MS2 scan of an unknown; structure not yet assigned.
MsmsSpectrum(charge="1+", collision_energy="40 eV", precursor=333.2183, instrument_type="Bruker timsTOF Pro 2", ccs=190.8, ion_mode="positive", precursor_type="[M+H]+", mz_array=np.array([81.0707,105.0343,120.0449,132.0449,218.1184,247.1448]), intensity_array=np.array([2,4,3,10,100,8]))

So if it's [M+H]+, the molecule itself is 333.2183 - 1.0073 = 332.2110 Da.
19 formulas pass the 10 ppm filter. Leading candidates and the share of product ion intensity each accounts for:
C19H28N2O3 +3.1 ppm, 99%
C9H26F2N8O3 +4.3 ppm, 86%
C14H29ClN6O +5.7 ppm, 86%
C13H29N6O2P +6.2 ppm, 9%
C12H25FN8O2 +7.7 ppm, 86%
Given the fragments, C19H28N2O3 is the most plausible formula (+3.1 ppm; RDBE 7).
Taking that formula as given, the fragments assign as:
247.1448 C14H19N2O2+, loss of C5H10O
218.1184 C13H16NO2+, loss of C6H13NO
132.0449 C8H6NO+, loss of C11H23NO2
105.0343 C7H5O+, loss of C12H24N2O2; benzoyl
ID: CC1CN(C(=O)c2ccc(NCCC3CCCO3)cc2)CC(C)O1  FORMULA: C19H28N2O3
